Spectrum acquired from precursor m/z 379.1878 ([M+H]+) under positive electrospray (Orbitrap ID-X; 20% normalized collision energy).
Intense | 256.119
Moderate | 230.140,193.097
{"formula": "C20H22N6O2", "smiles": "COc1ccccc1NC(=O)NCCn1nc(-c2cnccn2)cc1C1CC1"}
